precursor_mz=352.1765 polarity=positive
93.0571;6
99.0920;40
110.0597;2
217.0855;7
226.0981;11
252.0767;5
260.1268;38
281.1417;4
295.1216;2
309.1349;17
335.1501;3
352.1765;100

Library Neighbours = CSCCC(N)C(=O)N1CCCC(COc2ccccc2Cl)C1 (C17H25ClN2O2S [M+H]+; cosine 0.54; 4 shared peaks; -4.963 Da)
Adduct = [M+H]+
Formula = C19H21N5O2
Rdbe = 12
Groups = primary amine; tertiary amine; benzene ring; pyridine; pyrrolidine
Name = 1-methyl-3-(3-{4-[(pyridin-3-yl)methoxy]phenyl}-1,2,4-oxadiazol-5-yl)pyrrolidin-3-amine
Smiles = CN1CCC(N)(c2nc(-c3ccc(OCc4cccnc4)cc3)no2)C1
Instrument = Bruker timsTOF Pro 2
Collision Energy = 20 eV
Ccs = 196.9
